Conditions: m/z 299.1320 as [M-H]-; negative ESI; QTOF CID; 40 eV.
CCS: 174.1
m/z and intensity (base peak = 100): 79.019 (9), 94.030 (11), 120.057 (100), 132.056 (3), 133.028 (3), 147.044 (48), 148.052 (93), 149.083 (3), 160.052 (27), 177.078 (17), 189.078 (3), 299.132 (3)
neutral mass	300.1386
candidate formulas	C16H17FN4O (+2.1 ppm), C16H20N4S (-5.3 ppm), C13H23F3O2S (+7.3 ppm), C11H24O9 (-9.2 ppm), C10H22ClFN4O3 (+9.4 ppm); 32 CHNOPSFCl formulas within 10 ppm
formula	C16H17FN4O
fragments	148.052 C7H6N3O-; 147.044 C7H5N3O-; 120.057 C6H6N3-
rdbe	10
groups	secondary amine; benzene ring; furan; aryl fluoride
smiles	Cc1ccc(F)cc1CNCCc1nnc(-c2ccco2)[nH]1
